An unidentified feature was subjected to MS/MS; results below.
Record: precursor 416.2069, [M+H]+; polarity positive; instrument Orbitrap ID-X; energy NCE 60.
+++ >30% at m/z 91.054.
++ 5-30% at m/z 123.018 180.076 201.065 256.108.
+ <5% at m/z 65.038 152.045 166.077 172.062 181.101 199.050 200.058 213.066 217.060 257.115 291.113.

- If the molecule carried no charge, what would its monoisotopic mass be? 415.2008
- Which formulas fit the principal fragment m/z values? 257.115 C14H15N3O2+; 256.108 C14H14N3O2+; 201.065 C11H9N2O2+; 199.050 C11H7N2O2+; 91.054 C7H7+
- Which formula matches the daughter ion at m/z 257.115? C14H15N3O2+
- Which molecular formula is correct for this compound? C24H25N5O2
- Compound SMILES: O=C(NCCCn1ccnc1)c1cn(Cc2ccccc2)nc1OCc1ccccc1
